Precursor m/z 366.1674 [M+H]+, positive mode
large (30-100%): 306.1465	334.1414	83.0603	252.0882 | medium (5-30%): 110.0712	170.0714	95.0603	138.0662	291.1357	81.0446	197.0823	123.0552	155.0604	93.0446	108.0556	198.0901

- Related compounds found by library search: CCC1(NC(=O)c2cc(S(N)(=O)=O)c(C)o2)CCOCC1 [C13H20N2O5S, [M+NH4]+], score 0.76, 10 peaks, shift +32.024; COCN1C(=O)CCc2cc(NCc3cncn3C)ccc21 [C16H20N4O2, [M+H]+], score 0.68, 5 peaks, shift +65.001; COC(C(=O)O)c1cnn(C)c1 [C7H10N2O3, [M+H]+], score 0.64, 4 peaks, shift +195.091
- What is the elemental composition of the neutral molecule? C18H19N7O2
- What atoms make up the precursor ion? C18H20N7O2+
- Write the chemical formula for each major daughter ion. 334.1414 C17H16N7O+; 306.1465 C16H16N7+; 83.0603 C4H7N2+
- Instrument: Orbitrap ID-X
- Which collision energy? NCE 15/20/60 merged
